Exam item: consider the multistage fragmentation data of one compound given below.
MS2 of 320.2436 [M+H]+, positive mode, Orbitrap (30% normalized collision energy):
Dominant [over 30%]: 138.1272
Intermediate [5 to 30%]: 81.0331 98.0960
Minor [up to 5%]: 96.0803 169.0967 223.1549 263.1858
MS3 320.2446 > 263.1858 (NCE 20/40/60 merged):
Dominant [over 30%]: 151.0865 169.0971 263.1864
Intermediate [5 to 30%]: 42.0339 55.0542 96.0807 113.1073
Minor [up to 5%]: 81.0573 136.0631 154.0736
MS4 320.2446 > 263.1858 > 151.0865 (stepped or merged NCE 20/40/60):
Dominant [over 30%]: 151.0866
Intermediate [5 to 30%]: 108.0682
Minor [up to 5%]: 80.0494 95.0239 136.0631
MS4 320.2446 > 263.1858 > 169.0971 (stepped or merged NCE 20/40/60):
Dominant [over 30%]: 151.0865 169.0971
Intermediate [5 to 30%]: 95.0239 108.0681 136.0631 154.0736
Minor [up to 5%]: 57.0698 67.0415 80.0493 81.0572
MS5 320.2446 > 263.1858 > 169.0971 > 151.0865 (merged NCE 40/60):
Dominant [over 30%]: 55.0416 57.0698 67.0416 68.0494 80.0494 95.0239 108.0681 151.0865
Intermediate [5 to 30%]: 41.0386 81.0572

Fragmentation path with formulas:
C17H30N5O+ -(C3H7N)-> C14H23N4O+ -(C6H12N2)-> C8H11N2O+
Determine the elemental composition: C17H29N5O
Structure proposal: CC1(C)CC(=NNC(=O)c2cc(C(C)(C)C)[nH]n2)CC(C)(C)N1
Record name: 3-tert-butyl-N'-(2,2,6,6-tetramethyl-4-piperidinylidene)-1H-pyrazole-5-carbohydrazide
